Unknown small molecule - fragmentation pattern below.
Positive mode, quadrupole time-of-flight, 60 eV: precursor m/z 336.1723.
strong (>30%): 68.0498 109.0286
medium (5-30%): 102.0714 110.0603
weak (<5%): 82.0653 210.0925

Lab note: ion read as [M+H]+, so M = 336.1723 - 1.0073 = 335.1650 Da.
For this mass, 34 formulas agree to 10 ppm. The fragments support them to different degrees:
C17H22FN3O3 +1.5 ppm, 100%
C10H19F2N9O2 +6.1 ppm, 100%
C12H20F3N7O -9.3 ppm, 100%
In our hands C17H22FN3O3 and C10H19F2N9O2 covered the product ions equally; we went with C17H22FN3O3 (+1.5 ppm, RDBE 8).
With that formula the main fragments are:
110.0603 C6H8NO+, loss of C11H15FN2O2
109.0286 C6H5O2+, loss of C11H18FN3O
102.0714 C5H9FN+, loss of C12H14N2O3
68.0498 C4H6N+, loss of C13H17FN2O3
Everything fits Cc1noc(C)c1CN1CC(F)CC1CNC(=O)c1ccoc1C, a C17H22FN3O3 molecule.
